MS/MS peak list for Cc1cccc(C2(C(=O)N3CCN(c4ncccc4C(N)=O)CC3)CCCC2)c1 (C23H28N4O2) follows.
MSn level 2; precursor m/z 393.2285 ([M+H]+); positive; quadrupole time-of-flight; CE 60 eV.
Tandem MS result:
77.039 / 3 = C6H5+
79.055 / 3 = C6H7+
103.055 / 3 = C8H7+
105.070 / 100 = C8H9+
135.056 / 2 = C7H7N2O+
159.118 / 9 = C12H15+
